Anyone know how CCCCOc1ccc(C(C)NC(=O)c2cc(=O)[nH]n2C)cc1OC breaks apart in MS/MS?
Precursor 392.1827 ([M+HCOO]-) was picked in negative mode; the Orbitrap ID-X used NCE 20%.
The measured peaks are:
Big peaks, 30-100% at m/z 346.1772 [C18H24N3O4-] 44.9977.
Mid-size peaks, 5-30% at m/z 97.0402 [C4H5N2O-].
